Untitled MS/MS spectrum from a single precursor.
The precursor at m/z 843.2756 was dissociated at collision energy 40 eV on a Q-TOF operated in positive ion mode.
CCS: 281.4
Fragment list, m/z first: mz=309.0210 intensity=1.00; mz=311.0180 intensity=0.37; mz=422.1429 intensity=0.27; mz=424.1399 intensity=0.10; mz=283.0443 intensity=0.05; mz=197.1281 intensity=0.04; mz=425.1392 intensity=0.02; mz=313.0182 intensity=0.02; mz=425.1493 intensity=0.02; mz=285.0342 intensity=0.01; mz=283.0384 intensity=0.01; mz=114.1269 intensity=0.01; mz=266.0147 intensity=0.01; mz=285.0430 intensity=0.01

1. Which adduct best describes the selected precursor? [2M+H]+
2. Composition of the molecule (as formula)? C19H24ClN5O2S
3. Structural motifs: amide, imide, urea, thioether, benzene ring, aryl chloride
4. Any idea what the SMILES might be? CC1CCCCC1NC(=O)NC(=O)CSc1nnc(-c2ccccc2Cl)n1C
